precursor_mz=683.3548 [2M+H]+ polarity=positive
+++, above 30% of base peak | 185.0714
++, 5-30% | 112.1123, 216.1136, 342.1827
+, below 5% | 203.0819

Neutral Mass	341.1739
Formula	C19H23N3O3
Fragments	342.1827 C19H24N3O3+; 216.1136 C12H14N3O+; 185.0714 C11H9N2O+; 112.1123 C7H14N+
Smiles	Cc1nn(-c2ccccc2)cc1C(=O)N(C)C1(C(=O)O)CCCCC1
Name	1-(N-methyl-3-methyl-1-phenyl-1H-pyrazole-4-amido)cyclohexane-1-carboxylic acid
Instrument	Bruker timsTOF Pro 2
Collision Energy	60 eV
Ccs	257.9
